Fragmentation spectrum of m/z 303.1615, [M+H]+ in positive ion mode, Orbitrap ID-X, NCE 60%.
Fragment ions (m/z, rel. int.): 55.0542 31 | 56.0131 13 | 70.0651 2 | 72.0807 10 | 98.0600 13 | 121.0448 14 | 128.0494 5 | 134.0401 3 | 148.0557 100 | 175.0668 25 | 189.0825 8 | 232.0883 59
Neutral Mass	302.1543
Precursor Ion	C16H20FN4O+
Fragments	232.0883 C12H11FN3O+, 175.0668 C10H8FN2+, 98.0600 C5H8NO+, 56.0131 C2H2NO+, 55.0542 C4H7+
Neutral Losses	C4H9N (pyrrolidine) to 232.0883
Diagnostic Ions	70.0651 = pyrrolinium (proline/pyrrolidine immonium)
Formula	C16H19FN4O
Rdbe	9
Groups	urea, benzene ring, pyrrolidine, imidazole, aryl fluoride
Smiles	Cc1nccn1-c1ccc(F)cc1CNC(=O)N1CCCC1
